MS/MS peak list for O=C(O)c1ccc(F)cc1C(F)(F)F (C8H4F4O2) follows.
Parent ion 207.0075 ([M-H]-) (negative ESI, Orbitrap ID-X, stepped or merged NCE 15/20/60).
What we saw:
strong (>30%): 163.0169 [C7H3F4-]
medium (5-30%): 68.9953 [CF3-] 102.9987 123.0049 [C7HF2-] 143.0112 [C7H2F3-] 207.0073 [C8H3F4O2-]
